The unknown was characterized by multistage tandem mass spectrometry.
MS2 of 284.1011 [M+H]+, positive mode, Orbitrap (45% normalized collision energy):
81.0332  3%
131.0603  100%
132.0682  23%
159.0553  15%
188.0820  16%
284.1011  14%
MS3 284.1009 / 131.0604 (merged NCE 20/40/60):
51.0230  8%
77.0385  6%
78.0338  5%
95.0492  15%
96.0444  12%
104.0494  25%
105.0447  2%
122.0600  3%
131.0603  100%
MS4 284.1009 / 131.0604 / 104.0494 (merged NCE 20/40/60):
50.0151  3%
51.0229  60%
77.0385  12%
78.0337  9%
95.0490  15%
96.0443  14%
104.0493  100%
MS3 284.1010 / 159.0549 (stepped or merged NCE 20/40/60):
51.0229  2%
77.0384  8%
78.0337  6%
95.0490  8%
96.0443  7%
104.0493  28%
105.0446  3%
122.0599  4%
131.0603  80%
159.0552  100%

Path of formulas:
C13H13F3N3O+, minus C5H6F3NO gives C8H7N2+, minus CHN gives C7H6N+
C13H13F3N3O+, minus C4H6F3N gives C9H7N2O+
formula: C13H12F3N3O
smiles: O=C(Cc1c[nH]c2ncccc12)N1CC(C(F)(F)F)C1
